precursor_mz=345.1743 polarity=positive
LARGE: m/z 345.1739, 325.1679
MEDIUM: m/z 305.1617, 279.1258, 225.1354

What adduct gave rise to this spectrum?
[M+H]+
Molecular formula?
C15H22F2N4O3
Report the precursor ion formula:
C15H23F2N4O3+
What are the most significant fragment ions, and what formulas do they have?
325.1679 C15H22FN4O3+; 305.1617 C15H21N4O3+
Parent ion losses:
FH (hydrogen fluoride) to 325.1679
Translate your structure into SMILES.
CCOC(=O)c1nc(C2CCN(C(=O)CCC(C)(F)F)CC2)n[nH]1
Instrument:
Bruker timsTOF Pro 2
Energy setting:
20 eV
CCS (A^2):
175.2
